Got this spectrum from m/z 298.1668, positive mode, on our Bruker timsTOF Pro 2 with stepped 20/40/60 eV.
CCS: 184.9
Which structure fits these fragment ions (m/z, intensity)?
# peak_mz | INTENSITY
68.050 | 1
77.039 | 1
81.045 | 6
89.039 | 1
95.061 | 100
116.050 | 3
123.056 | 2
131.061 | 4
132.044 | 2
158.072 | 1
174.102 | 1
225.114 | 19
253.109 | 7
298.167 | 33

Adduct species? [M+H]+. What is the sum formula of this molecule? C16H19N5O. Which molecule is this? dimethyl[(4-{5-[(2-methyl-1H-imidazol-1-yl)methyl]-1,2,4-oxadiazol-3-yl}phenyl)methyl]amine. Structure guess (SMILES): c1cc(-c2noc(Cn3ccnc3C)n2)ccc1CN(C)C.
